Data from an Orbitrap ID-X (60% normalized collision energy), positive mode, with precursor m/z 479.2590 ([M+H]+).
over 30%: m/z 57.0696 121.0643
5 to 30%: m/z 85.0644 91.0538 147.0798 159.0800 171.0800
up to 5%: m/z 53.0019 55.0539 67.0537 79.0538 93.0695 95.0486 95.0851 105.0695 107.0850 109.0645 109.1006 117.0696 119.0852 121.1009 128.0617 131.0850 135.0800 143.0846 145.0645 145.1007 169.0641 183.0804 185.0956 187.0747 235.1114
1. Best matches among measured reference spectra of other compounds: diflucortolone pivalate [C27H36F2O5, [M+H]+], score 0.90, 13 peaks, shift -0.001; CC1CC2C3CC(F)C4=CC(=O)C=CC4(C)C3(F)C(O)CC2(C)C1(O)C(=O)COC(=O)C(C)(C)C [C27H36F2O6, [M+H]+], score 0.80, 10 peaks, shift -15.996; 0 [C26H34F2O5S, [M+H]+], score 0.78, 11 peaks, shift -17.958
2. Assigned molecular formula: C27H36F2O5
3. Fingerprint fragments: 57.0696 = butyl cation
4. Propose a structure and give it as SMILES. CCCCC(=O)OCC(=O)C1C(C)CC2C3CC(F)C4=CC(=O)C=CC4(C)C3(F)C(O)CC21C
5. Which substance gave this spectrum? diflucortolone valerate
